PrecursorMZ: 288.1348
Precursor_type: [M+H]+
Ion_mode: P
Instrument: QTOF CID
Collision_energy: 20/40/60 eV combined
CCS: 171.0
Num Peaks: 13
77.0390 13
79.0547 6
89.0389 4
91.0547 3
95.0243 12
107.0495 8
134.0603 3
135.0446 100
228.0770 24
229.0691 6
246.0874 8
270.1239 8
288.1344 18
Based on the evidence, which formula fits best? C15H17N3O3
Can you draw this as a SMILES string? CCCn1nccc1C(=O)NCc1cccc(C(=O)O)c1
